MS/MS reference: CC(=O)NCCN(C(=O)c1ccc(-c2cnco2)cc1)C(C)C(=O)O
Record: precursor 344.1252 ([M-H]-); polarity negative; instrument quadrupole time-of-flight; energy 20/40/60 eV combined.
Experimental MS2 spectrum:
moz = [344.1259, 302.1141, 300.1357, 272.1410, 272.1043, 258.1243, 230.0933, 215.0828, 144.0461, 127.0877, 115.0429];
intensity = [60, 6, 35, 13, 32, 3, 11, 60, 100, 6, 19];
label = ["C17H18N3O5-", "C15H16N3O4-", "C16H18N3O3-", "C15H18N3O2-", "C14H14N3O3-", "C14H16N3O2-", "C12H12N3O2-", "C12H11N2O2-", "C9H6NO-", "C6H11N2O-", "C8H5N-"]
CCS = 186.1
